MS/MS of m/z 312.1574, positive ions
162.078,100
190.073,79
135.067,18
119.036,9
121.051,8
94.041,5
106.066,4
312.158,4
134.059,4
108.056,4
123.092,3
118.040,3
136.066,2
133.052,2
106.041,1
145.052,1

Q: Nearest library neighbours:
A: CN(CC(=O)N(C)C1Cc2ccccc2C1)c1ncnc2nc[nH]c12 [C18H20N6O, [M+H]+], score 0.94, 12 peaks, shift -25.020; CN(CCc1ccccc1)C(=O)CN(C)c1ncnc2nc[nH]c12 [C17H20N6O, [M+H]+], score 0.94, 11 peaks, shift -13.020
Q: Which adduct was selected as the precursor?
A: [M+H]+
Q: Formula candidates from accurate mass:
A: C15H17N7O (+2.1 ppm), C14H22ClN5O (-3.7 ppm), C13H27Cl2N3O (-9.6 ppm); 31 CHNOPSFCl formulas within 10 ppm
Q: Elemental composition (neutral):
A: C15H17N7O
Q: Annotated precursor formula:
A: C15H18N7O+
Q: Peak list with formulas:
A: 190.073 C8H8N5O+, 162.078 C7H8N5+, 134.059 C8H8NO+, 123.092 C7H11N2+, 121.051 C5H5N4+, 119.036 C5H3N4+, 106.066 C7H8N+
Q: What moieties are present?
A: amide; pyridine; imidazole; pyrimidine
Q: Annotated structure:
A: CC(NC(=O)CN(C)c1ncnc2nc[nH]c12)c1ccccn1
Q: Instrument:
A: Bruker timsTOF Pro 2
Q: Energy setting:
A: stepped 20/40/60 eV
Q: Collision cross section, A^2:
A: 174.5
